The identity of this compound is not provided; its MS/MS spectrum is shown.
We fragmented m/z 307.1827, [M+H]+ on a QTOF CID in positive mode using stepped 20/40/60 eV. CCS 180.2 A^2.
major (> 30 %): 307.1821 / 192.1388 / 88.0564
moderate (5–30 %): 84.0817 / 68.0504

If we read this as [M+H]+, the neutral should be 307.1827 - 1.0073 = 306.1754 Da.
There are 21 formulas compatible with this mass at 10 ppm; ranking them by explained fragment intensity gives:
C10H23FN8S +1.2 ppm, 100%
C17H23FN2O2 +3.5 ppm, 100%
C12H21F3N6 -8.3 ppm, 100%
Coverage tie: C17H23FN2O2 and C12H21F3N6. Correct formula C17H23FN2O2, mass error +3.5 ppm, RDBE 7.
Observed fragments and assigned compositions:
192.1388 C12H18NO+, loss of C5H6FNO
88.0564 C4H7FN+, loss of C13H17NO2
84.0817 C5H10N+, loss of C12H14FNO2; tetrahydropyridinium (piperidine type)
68.0504 C4H6N+, loss of C13H18FNO2
Our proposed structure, Cc1ccc(OC2CCN(C(=O)C3CC(F)CN3)CC2)cc1, matches the formula C17H23FN2O2.
